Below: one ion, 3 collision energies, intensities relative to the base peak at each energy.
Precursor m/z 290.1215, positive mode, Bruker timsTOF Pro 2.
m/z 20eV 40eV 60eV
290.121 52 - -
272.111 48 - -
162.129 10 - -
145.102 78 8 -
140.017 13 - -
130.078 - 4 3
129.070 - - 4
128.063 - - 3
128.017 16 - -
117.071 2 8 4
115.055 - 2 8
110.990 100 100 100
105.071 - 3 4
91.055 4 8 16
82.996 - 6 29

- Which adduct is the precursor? [M+H]+
- Assign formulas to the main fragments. 272.111 C16H18NOS+, 145.102 C11H13+, 140.017 C6H6NOS+, 128.017 C5H6NOS+, 110.990 C5H3OS+, 91.055 C7H7+, 82.996 C4H3S+
- Candidate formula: C16H19NO2S
- Compound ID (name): N-(2-benzyl-3-hydroxy-2-methylpropyl)thiophene-3-carboxamide
- Resolved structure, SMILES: CC(CO)(CNC(=O)c1ccsc1)Cc1ccccc1
